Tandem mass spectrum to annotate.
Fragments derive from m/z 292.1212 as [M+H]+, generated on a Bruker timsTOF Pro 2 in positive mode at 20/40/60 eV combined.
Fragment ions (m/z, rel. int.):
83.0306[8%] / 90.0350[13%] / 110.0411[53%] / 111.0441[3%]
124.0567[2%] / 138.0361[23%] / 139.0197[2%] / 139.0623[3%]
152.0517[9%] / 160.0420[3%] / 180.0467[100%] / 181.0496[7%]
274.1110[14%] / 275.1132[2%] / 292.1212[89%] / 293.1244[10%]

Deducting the [M+H]+ adduct from the precursor gives 292.1212 - 1.0073 = 291.1139 Da.
28 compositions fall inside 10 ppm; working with C13H14FN5O2 (+2.6 ppm; RDBE 9).
With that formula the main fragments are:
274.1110 C13H13FN5O+, loss of water (H2O)
180.0467 C9H7FNO2+, loss of C4H8N4
160.0420 C9H6NO2+, loss of C4H9FN4
152.0517 C8H7FNO+, loss of C5H8N4O
138.0361 C7H5FNO+, loss of C6H10N4O
110.0411 C6H5FN+, loss of C7H10N4O2
Possible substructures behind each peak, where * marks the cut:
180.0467 *C(=O)c1ccc(F)c(NC(C)=O)c1
160.0420 *C(=O)c1ccc(*)c(NC(C)=O)c1
152.0517 *c1ccc(F)c(NC(C)=O)c1
110.0411 *Nc1cc(*)ccc1F
Taken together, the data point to N-(1,3-dimethyl-1H-1,2,4-triazol-5-yl)-3-acetamido-4-fluorobenzamide (C13H14FN5O2; CC(=O)Nc1cc(C(=O)Nc2nc(C)nn2C)ccc1F).
